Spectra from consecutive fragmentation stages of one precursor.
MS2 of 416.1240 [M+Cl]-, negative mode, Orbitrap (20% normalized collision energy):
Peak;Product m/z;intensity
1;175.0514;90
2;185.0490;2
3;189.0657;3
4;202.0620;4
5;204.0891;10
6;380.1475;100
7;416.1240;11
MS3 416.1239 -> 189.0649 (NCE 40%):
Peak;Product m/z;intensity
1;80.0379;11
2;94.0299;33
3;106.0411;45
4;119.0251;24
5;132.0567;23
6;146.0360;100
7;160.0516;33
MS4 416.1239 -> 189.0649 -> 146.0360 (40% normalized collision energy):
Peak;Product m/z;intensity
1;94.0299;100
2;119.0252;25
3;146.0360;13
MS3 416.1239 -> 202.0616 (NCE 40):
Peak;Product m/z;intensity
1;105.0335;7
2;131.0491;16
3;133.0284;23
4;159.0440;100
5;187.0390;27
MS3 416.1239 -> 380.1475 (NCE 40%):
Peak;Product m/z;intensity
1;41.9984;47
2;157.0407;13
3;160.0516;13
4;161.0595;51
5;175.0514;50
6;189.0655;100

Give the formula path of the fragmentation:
C18H19ClN7O3- -(ClH)-> C18H18N7O3-
FORMULA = C18H19N7O3
SMILES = COc1ccc(NC(=O)NCc2cccc(C(N)=O)c2)cc1-n1nnnc1C
